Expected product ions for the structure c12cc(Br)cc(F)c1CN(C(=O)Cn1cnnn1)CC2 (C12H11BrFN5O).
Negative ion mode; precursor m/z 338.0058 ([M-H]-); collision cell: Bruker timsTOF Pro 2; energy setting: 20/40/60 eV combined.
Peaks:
(78.919 1.00) "Br-"
(210.067 0.04)
(227.983 0.41) "C9H8BrFN-"
(235.972 0.41) "C10H7BrNO-"
(247.983 0.08)
(282.988 0.05)
(289.993 0.67)
(338.005 0.07) "C12H10BrFN5O-"
CCS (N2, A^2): 176.8
